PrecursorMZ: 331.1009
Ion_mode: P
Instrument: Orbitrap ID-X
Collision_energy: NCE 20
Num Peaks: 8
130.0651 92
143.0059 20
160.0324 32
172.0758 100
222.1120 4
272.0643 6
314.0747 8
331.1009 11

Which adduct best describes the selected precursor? [M+H]+. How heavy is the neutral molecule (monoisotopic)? 330.0935. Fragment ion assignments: 172.0758 C11H10NO+, 160.0324 C7H8ClFN+, 130.0651 C9H8N+. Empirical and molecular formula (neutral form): C18H16ClFN2O. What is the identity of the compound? N-[(3-CHLORO-4-FLUOROPHENYL)METHYL]-3-(1H-INDOL-5-YL)PROPANAMIDE. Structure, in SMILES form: O=C(CCc1ccc2[nH]ccc2c1)NCc1ccc(F)c(Cl)c1.
